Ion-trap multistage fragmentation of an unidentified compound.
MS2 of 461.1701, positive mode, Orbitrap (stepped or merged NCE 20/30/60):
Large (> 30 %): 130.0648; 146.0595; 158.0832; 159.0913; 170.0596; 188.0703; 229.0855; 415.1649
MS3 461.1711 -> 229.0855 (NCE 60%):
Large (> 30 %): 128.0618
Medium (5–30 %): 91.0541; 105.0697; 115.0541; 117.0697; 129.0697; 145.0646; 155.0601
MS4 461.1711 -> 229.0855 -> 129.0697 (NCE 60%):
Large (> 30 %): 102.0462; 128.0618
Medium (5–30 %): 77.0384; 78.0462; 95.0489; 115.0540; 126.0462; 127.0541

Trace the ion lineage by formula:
C26H25N2O6+ -(C12H12N2O3)-> C14H13O3+ -(C4H4O3)-> C10H9+
1. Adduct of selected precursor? [M+H]+
2. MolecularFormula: C26H24N2O6
3. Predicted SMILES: O=c1oc2cc(OC(C)C(=O)NC(Cc3c[nH]c4ccccc34)C(=O)O)ccc2c2c1CCC2
4. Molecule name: EiM07-17155
